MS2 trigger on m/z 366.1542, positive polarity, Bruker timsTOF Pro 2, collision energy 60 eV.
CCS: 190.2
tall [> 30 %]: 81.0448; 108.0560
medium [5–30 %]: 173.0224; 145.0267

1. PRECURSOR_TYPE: [M+H]+
2. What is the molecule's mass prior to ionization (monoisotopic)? 365.1463
3. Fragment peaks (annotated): 173.0224 C8H4F3O+; 145.0267 C7H4F3+; 108.0560 C5H6N3+; 81.0448 C4H5N2+
4. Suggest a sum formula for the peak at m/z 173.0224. C8H4F3O+
5. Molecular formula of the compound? C17H18F3N5O
6. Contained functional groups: amide; tertiary amine; aniline nitrogen; benzene ring; piperazine; trifluoromethyl
7. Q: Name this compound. 5-({4-[3-(trifluoromethyl)benzoyl]piperazin-1-yl}methyl)pyrazin-2-amine
8. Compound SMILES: FC(F)(F)c1cccc(C(=O)N2CCN(Cc3cnc(N)cn3)CC2)c1
